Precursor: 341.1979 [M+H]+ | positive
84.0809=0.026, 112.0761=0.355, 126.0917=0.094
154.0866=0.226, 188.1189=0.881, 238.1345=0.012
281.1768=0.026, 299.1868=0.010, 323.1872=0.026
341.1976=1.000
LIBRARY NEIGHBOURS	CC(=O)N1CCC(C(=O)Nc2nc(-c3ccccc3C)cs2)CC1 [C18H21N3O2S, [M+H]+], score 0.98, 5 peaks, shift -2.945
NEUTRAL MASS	340.1899
FORMULA	C19H24N4O2
PRECURSOR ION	C19H25N4O2+
DIAGNOSTIC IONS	84.0809 = tetrahydropyridinium (piperidine type)
SMILES	CC(=O)N1CCC(C(=O)Nc2cc(-c3cc(C)cc(C)c3)n[nH]2)CC1
INSTRUMENT	Bruker timsTOF Pro 2
COLLISION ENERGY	20 eV
CCS	188.8
